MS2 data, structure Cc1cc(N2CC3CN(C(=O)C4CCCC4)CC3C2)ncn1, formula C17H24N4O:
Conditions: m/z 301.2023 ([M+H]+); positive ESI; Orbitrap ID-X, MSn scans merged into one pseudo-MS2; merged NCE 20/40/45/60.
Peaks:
No.	Mass	rel. int.	label
1	42.0338	3	C2H4N+
2	44.0494	9	C2H6N+
3	69.0696	24	C5H9+
4	95.0602	20	C5H7N2+
5	96.0806	3	C6H10N+
6	122.0711	6	C6H8N3+
7	162.1025	8	C9H12N3+
8	205.1448	100	C11H17N4+
9	229.1336	7
10	301.2024	64	C17H25N4O+
